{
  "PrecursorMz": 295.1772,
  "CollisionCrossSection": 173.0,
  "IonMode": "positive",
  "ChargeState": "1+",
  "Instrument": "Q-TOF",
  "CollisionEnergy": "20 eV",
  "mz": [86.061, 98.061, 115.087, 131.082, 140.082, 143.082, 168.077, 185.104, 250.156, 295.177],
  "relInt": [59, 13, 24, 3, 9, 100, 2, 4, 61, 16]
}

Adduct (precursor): [M+H]+. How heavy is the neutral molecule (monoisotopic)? 294.1692. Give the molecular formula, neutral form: C14H22N4O3. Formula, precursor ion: C14H23N4O3+. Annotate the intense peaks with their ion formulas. 250.156 C13H20N3O2+; 143.082 C6H11N2O2+; 86.061 C4H8NO+. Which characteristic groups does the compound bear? amide; tertiary amine; morpholine. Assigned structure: NC(=O)C1COCCN1Cc1noc(C2CCCCC2)n1.
